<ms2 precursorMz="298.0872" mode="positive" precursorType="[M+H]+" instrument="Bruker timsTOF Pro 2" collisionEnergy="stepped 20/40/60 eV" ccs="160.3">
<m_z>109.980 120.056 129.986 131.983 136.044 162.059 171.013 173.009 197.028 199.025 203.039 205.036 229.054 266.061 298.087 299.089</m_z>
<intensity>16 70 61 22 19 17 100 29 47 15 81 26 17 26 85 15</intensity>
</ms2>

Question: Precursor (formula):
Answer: C12H14ClFN5O+
Question: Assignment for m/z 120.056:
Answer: C6H6N3+
Question: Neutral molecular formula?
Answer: C12H13ClFN5O
Question: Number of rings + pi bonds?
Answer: 8
Question: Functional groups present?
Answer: methoxy, aniline nitrogen, pyridine, pyrrolidine, aryl fluoride, aryl chloride
Question: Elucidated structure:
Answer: c1(C2CC(OC)CN2c2ncc(Cl)cc2F)ncn[nH]1
